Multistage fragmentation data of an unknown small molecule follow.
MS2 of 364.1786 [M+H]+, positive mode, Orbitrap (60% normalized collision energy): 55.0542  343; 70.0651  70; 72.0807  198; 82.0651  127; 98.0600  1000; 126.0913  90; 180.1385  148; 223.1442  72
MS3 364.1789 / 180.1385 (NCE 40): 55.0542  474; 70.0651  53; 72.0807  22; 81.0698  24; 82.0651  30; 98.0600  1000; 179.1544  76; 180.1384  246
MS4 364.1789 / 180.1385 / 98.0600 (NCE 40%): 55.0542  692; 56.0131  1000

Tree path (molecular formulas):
C19H27ClN3O2+, minus C8H9ClN2O gives C11H18NO+, minus C6H10 gives C5H8NO+
Which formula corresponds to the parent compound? C19H26ClN3O2. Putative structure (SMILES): Cc1ccc(Cl)cc1NC(=O)N1CCC(CC(=O)N2CCCC2)CC1. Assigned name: N-(5-CHLORO-2-METHYLPHENYL)-4-[2-OXO-2-(PYRROLIDIN-1-YL)ETHYL]PIPERIDINE-1-CARBOXAMIDE.
